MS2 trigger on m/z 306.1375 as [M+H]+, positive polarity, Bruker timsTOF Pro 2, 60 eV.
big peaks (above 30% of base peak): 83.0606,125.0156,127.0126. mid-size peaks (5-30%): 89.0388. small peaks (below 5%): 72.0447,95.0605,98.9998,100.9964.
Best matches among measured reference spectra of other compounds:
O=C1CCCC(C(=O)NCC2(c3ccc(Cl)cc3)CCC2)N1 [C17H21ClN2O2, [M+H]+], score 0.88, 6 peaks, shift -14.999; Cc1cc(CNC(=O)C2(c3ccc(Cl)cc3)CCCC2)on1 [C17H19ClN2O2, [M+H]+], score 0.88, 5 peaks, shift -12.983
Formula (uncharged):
C16H20ClN3O
What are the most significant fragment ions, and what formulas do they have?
125.0156 C7H6Cl+; 89.0388 C7H5+; 83.0606 C4H7N2+
Diagnostic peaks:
125.0156 = chlorobenzyl
Molecular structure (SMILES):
Cc1cnn(CCC(=O)NC(C)Cc2cccc(Cl)c2)c1
